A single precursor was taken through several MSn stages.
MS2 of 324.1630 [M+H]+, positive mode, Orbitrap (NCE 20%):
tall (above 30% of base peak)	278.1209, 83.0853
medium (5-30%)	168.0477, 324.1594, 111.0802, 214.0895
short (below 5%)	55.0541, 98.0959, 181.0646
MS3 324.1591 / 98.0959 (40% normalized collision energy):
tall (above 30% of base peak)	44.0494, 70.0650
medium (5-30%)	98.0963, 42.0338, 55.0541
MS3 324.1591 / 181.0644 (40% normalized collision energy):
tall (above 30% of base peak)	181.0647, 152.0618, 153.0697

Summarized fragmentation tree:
C17H26NO3S+, minus C11H14O3S gives C6H12N+
Neutral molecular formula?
C17H25NO3S
Top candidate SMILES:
CCOC(=O)c1cc(C(C)C)sc1NC(=O)C1CCCCC1
